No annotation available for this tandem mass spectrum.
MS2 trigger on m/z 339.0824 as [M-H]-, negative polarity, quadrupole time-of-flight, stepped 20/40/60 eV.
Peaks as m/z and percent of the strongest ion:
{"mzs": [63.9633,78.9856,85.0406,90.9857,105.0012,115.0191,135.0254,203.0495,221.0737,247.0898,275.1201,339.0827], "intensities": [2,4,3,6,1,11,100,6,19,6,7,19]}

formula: C15H17FN2O4S
smiles: O=C(NCCN1CCS(=O)(=O)CC1)c1cc2cc(F)ccc2o1
